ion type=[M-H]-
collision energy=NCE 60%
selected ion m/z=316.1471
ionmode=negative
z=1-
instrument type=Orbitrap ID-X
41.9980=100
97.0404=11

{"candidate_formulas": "C8H22F2N7O2P (+1.0 ppm), C17H20FN3O2 (+1.3 ppm), C11H26Cl2FN5 (-1.7 ppm), C14H21F2N3O3 (-2.3 ppm), C16H25ClFNO2 (-4.4 ppm); 15 CHNOPSFCl formulas within 5 ppm", "formula": "C17H20FN3O2", "fragments": "97.0404 C4H5N2O-, 41.9980 CNO-", "diagnostic_ions": "41.9980 = cyanate", "groups": "amide, benzene ring, aryl fluoride", "smiles": "Cc1noc(C2(NC(=O)Cc3ccc(F)cc3)CCCCC2)n1"}
